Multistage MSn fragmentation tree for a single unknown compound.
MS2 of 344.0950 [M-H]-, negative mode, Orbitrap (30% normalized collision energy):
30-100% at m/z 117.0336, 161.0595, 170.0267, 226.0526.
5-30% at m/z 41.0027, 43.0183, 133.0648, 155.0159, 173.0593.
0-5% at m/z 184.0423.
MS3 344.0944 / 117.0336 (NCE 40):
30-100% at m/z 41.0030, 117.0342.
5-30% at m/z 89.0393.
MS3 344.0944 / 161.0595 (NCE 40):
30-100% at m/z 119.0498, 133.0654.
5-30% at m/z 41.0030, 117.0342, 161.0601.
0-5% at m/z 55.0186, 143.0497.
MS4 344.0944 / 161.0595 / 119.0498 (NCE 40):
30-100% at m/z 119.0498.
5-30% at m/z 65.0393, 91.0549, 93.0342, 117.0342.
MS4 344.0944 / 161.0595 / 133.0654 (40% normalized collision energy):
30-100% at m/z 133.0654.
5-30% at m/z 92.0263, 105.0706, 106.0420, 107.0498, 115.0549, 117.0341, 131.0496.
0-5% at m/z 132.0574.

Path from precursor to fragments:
C18H18NO4S-, minus C10H13NO3S gives C8H5O-
Best-fit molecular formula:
C18H19NO4S
Deduced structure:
Cc1cccc(S(=O)(=O)NCCC(O)c2cc3ccccc3o2)c1
